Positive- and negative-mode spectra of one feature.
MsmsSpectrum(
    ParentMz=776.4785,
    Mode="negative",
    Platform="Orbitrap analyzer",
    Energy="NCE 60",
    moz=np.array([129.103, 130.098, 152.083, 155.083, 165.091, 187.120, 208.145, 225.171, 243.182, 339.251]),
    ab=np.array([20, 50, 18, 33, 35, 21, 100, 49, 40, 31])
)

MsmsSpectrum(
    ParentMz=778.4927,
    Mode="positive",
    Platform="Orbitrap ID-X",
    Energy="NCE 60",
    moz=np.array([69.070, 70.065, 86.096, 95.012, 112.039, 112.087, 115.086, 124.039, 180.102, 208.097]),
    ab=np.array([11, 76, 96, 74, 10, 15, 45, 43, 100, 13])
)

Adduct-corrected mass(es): 777.4858 from 776.4785 as [M-H]-, 777.4854 from 778.4927 as [M+H]+.
formula: C36H63N11O8
fragments: from the [M+H]+ precursor, 180.102 C10H14NO2+, 115.086 C5H11N2O+, 95.012 C5H3O2+, 86.096 C5H12N+, 70.065 C4H8N+
smiles: CCC(C)C(NC(=O)C(CC(C)C)NC(=O)c1ccco1)C(=O)NCC(=O)NC(CCCN=C(N)N)C(=O)NC(CC(C)C)C(=O)NC(CCCN)C(N)=O
name: 2-furoyl-LIGRLO-amide
